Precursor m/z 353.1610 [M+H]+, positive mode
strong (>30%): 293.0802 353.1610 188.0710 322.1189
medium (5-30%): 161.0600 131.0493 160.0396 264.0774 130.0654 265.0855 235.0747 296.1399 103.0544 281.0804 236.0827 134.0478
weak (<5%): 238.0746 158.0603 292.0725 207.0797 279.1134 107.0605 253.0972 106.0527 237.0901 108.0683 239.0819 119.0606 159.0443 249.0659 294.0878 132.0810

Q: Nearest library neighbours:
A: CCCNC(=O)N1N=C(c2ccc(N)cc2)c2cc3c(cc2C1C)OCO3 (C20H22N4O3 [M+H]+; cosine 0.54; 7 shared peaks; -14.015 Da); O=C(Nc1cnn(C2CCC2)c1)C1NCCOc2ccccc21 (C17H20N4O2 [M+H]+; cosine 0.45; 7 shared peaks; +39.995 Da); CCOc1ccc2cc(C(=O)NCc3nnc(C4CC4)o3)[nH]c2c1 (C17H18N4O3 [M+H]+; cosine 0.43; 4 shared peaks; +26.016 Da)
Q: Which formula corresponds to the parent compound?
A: C19H20N4O3
Q: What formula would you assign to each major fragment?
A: 322.1189 C18H16N3O3+; 188.0710 C11H10NO2+; 161.0600 C10H9O2+; 160.0396 C9H6NO2+; 131.0493 C9H7O+
Q: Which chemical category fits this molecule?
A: Organoheterocyclic compounds / Benzodiazepines
Q: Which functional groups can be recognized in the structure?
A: aniline nitrogen, urea, benzene ring
Q: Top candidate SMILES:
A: CNC(=O)N1N=C(c2ccc(N)cc2)c2cc3c(cc2CC1C)OCO3
Q: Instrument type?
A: Orbitrap ID-X
Q: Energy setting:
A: merged NCE 20/30/45/60
